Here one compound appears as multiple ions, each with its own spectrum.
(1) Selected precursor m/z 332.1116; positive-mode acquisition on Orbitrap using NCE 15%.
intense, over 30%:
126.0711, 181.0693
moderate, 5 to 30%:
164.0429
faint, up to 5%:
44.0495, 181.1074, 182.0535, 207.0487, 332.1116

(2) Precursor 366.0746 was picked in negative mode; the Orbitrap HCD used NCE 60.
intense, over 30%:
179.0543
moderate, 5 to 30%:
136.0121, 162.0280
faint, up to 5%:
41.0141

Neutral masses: 331.1043 from 332.1116 as [M+H]+; 331.1052 from 366.0746 as [M+Cl]-.
FORMULA	C13H13F4N5O
FRAGMENTS	from the [M+Cl]- precursor, 179.0543 C5H6F3N4-, 162.0280 C5H3F3N3-
SMILES	Cc1cccc(NC(=O)NC(C)c2nc(C(F)(F)F)n[nH]2)c1F
